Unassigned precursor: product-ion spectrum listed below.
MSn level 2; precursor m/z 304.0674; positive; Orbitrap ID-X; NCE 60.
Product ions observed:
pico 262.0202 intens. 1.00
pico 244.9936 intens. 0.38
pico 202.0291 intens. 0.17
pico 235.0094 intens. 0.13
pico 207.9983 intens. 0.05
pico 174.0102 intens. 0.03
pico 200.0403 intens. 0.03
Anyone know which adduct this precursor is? [M+H]+
Based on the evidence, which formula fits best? C15H14ClN3S
Notes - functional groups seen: aniline nitrogen; benzene ring; thiophene; pyrimidine; aryl chloride
Structure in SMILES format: CC(C)Nc1ncnc2cc(-c3ccc(Cl)cc3)sc12
What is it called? N-[6-(4-chlorophenyl)thieno[3,2-d]pyrimidin-4-yl]-N-isopropylamine
